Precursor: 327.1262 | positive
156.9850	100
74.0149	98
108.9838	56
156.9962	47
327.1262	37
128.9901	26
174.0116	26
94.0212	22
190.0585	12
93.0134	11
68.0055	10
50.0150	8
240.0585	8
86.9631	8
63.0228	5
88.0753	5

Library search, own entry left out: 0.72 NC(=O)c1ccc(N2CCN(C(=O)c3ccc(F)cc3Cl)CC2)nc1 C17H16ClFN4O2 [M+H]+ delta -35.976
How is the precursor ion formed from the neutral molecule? [M+H]+
Which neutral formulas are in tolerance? C19H19ClN2O (+1.0 ppm), C16H20ClFN2O2 (-2.5 ppm), C9H20ClFN8S (-4.6 ppm); 28 CHNOPSFCl formulas within 5 ppm
Formula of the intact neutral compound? C16H20ClFN2O2
Identify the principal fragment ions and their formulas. 174.0116 C7H6ClFNO+; 156.9850 C7H3ClFO+; 128.9901 C6H3ClF+; 108.9838 C6H2Cl+; 94.0212 C6H3F+; 93.0134 C6H2F+; 74.0149 C6H2+; 50.0150 C4H2+
What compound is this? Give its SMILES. C(NC(=O)c1c(F)cccc1Cl)C1(N2CCOCC2)CCC1
Which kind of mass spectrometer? Orbitrap ID-X, MSn scans merged into one pseudo-MS2
Which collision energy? NCE 20/40/45/60 merged
